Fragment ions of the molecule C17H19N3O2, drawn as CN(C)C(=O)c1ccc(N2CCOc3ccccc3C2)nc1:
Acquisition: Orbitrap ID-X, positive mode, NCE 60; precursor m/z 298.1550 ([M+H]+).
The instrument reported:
72.044=6 <C3H6NO+>
78.034=5 <C5H4N+>
94.065=4 <C6H8N+>
96.044=3
106.028=6 <C6H4NO+>
119.060=7 <C7H7N2+>
120.068=3 <C7H8N2+>
121.076=7 <C7H9N2+>
122.060=3 <C7H8NO+>
137.071=11 <C7H9N2O+>
147.055=5 <C8H7N2O+>
149.071=100 <C8H9N2O+>
190.097=3 <C10H12N3O+>
192.113=17 <C10H14N3O+>
